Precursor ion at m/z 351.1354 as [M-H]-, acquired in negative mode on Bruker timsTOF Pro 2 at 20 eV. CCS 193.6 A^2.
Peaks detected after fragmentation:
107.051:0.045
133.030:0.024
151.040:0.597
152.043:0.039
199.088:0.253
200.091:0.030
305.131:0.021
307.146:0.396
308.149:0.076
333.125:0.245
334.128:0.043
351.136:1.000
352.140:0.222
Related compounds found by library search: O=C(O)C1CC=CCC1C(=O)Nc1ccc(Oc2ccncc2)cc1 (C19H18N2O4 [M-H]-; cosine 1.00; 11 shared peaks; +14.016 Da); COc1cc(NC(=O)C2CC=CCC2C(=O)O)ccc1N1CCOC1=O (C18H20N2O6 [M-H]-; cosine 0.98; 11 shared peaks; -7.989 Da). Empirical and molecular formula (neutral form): C20H20N2O4. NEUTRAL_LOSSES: H2O (water) to 333.125, CO2 (carbon dioxide) to 307.146. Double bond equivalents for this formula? 12. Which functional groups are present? carboxylic acid; amide; benzene ring; pyridine. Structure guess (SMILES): Cc1cc(NC(=O)C2CC=CCC2C(=O)O)ccc1Oc1cccnc1.
